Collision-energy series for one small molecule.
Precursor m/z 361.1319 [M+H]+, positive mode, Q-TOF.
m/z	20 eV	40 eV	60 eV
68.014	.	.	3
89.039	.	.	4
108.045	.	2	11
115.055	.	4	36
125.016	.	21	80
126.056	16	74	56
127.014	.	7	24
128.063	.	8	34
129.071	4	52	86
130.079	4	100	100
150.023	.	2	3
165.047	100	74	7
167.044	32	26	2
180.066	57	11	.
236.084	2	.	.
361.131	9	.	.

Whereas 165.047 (C10H10Cl+) is the most intense fragment under gentle conditions, 130.079 (C10H10+) prevails under harsh ones.
{"formula": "C19H21ClN2O3", "smiles": "Cc1cc(O)cc(=O)n1CCC(=O)NC(c1ccc(Cl)cc1)C1CC1"}
